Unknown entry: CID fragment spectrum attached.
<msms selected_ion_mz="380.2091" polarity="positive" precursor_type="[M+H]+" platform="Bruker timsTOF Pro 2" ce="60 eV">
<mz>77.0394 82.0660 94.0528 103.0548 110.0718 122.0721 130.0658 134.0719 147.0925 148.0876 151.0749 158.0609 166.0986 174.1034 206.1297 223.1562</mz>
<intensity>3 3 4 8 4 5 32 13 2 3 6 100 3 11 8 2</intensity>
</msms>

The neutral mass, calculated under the [M+H]+ assumption, is 380.2091 - 1.0073 = 379.2018 Da.
formula_candidates=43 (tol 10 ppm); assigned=C21H25N5O2; error=+2.6 ppm; rdbe=12
Sub-formulas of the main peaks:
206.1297 C11H16N3O+, loss of C10H10N2O
174.1034 C10H12N3+, loss of C11H14N2O2
158.0609 C10H8NO+, loss of C11H18N4O
134.0719 C7H8N3+, loss of C14H18N2O2
130.0658 C9H8N+, loss of C12H18N4O2; indolylmethyl (quinolinium)
Fragment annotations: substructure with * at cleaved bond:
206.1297 *CC1CC(OC)CN1c1cc(C)ncn1
174.1034 *CC1CC(*)CN1c1cc(C)ncn1
158.0609 *C(=O)c1c(C)[nH]c2ccccc12
130.0658 *c1c(C)[nH]c2ccccc12
We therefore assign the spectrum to COC1CC(CNC(=O)c2c(C)[nH]c3ccccc23)N(c2cc(C)ncn2)C1, a compound of formula C21H25N5O2.
